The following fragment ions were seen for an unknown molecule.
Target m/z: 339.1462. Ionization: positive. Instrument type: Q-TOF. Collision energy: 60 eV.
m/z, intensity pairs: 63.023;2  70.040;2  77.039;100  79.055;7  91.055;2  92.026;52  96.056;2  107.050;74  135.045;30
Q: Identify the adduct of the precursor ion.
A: [M+H]+
Q: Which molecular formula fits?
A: C18H18N4O3
Q: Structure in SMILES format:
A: COc1cccc(C(=O)Nc2cccc(OCCn3cncn3)c2)c1
